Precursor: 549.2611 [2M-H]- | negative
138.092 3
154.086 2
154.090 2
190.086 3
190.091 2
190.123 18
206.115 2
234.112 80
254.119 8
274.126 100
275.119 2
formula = C13H19F2NO3
groups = carboxylic acid, amide, piperidine
smiles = C1(CCC(=O)O)CCCN(C(=O)C2C(C)C2(F)F)C1
instrument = Bruker timsTOF Pro 2
collision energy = 20/40/60 eV combined
ccs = 232.5
